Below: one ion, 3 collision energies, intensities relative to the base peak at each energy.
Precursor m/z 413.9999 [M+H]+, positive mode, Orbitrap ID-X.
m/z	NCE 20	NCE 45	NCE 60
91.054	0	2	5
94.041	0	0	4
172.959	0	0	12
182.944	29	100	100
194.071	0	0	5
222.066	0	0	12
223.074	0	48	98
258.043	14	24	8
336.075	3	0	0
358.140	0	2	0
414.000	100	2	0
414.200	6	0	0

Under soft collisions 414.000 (C19H14BrClN3O+) leads; under hard collisions 182.944 (C7H4BrO+) leads.
- Annotate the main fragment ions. 258.043 C13H9ClN3O+, 223.074 C13H9N3O+, 222.066 C13H8N3O+, 182.944 C7H4BrO+
- What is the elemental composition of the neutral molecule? C19H13BrClN3O
- Resolved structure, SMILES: Cc1c(C#N)c(N)c(C(=O)c2ccc(Br)cc2)n1-c1ccc(Cl)cc1
